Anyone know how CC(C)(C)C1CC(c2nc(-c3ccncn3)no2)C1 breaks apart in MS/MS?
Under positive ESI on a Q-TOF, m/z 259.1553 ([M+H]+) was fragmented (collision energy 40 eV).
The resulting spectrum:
| m/z | rel. int. |
|---|---|
| 69.069 | 17 |
| 79.028 | 5 |
| 106.041 | 3 |
| 121.051 | 15 |
| 122.035 | 100 |
| 175.062 | 62 |
| 259.155 | 15 |
